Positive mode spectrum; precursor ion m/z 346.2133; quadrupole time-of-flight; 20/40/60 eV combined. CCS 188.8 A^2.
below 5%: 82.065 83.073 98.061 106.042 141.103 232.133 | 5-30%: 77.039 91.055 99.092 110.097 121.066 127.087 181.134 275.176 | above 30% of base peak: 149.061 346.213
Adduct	[M+H]+
Neutral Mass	345.2052
Precursor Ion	C19H28N3O3+
Diagnostic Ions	77.039 = phenyl
Formula	C19H27N3O3
Rdbe	8
Smiles	COc1cc(C(=O)NC2CCN(C3CCN(C)C3=O)CC2)ccc1C
